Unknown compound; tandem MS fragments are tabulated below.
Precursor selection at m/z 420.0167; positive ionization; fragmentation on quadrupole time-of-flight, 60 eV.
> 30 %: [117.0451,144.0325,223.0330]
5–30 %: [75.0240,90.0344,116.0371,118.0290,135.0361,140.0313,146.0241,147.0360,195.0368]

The [M+H]+ assignment implies a neutral mass of 420.0167 - 1.0073 = 419.0094 Da.
Elemental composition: C18H12BrF2N3O2, +3.2 ppm, RDBE 13.
How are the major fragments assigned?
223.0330 C10H5F2N2O2+, loss of C8H8BrN
195.0368 C9H5F2N2O+, loss of C9H8BrNO
118.0290 C7H4NO+, loss of C11H9BrF2N2O
117.0451 C7H5N2+, loss of C11H8BrF2NO2
116.0371 C7H4N2+, loss of C11H9BrF2NO2
Product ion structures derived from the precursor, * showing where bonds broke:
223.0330 *C(=O)c1ccc(-c2noc(C(F)F)n2)cc1
195.0368 *c1ccc(-c2noc(C(F)F)n2)cc1
Name: 6-bromo-1-{4-[5-(difluoromethyl)-1,2,4-oxadiazol-3-yl]benzoyl}-2,3-dihydro-1H-indole; Formula: C18H12BrF2N3O2; SMILES: c1(C(F)F)nc(-c2ccc(C(=O)N3CCc4ccc(Br)cc43)cc2)no1
